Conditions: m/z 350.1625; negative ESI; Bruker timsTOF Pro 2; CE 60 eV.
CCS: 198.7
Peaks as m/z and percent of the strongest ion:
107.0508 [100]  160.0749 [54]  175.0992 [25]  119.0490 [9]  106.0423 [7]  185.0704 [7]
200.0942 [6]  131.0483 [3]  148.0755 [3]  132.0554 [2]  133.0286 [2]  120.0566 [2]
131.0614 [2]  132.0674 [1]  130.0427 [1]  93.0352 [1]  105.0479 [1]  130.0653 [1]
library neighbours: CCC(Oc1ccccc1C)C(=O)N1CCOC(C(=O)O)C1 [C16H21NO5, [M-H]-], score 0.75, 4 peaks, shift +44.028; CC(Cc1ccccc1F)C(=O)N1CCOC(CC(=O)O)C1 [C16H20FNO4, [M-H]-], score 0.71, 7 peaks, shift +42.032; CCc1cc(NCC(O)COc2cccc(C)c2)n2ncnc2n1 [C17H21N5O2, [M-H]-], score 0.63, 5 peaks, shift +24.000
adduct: [M-H]-
candidate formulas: C19H21N5O2 (+0.7 ppm), C12H26FN7S2 (+6.4 ppm), C13H26ClN5O4 (+7.0 ppm), C16H25N5O2S (-8.9 ppm); 40 CHNOPSFCl formulas within 10 ppm
formula: C19H21N5O2
groups: amide; benzene ring; pyrazole
name: N-(3,4-dihydro-2H-1-benzopyran-3-yl)-1',3',5'-trimethyl-1H,1'H-[3,4'-bipyrazole]-5-carboxamide
smiles: Cc1nn(C)c(C)c1-c1cc(C(=O)NC2COc3ccccc3C2)[nH]n1
